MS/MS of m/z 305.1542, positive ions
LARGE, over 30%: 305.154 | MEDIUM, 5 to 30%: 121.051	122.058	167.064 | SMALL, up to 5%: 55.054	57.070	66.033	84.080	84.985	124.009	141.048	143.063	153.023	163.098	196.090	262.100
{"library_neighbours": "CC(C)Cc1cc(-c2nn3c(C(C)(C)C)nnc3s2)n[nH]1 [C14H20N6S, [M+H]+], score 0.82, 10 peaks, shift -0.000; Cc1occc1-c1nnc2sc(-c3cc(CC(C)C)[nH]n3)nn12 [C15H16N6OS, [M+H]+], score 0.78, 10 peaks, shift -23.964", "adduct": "[M+H]+", "neutral_mass": "304.1470", "candidate_formulas": "C14H20N6S (-0.3 ppm), C10H23ClF2N4O2 (-2.8 ppm), C13H24N2O4S (+4.1 ppm), C16H21ClN4 (+4.8 ppm); 16 CHNOPSFCl formulas within 5 ppm", "formula": "C14H20N6S", "smiles": "s1c(-c2cc(CC(C)C)[nH]n2)nn2c(CC(C)C)nnc12", "instrument": "Orbitrap ID-X", "collision_energy": "stepped or merged NCE 20/60"}
